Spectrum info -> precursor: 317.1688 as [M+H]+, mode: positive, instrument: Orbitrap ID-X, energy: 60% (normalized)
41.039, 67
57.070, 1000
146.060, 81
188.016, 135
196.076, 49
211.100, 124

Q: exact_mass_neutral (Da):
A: 316.1609
Q: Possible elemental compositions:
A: C13H27F2O4P (+0.1 ppm), C12H23F3N2O4 (+1.7 ppm), C18H24N2OS (+1.9 ppm), C16H29O2PS (-3.4 ppm); 17 CHNOPSFCl formulas within 5 ppm
Q: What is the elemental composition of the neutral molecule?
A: C18H24N2OS
Q: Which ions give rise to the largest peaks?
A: 196.076 C13H10NO+; 188.016 C10H6NOS+; 57.070 C4H9+; 41.039 C3H5+
Q: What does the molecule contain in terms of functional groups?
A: phenol, nitrile, benzene ring
Q: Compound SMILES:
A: CC(C)(C)c1cc(C=C(C#N)C(N)=S)cc(C(C)(C)C)c1O
Q: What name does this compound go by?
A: Tyrphostin AG 879
